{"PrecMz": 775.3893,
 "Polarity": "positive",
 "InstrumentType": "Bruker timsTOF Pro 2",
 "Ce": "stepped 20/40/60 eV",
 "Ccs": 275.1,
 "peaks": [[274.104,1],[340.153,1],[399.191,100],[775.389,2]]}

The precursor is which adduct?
[2M+Na]+
Mass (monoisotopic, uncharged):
376.1998
Suggest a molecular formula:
C20H28N2O5
Predicted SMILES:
CCOc1ccccc1C(CC(=O)N1CCCC(C(=O)O)C1C)NC(C)=O
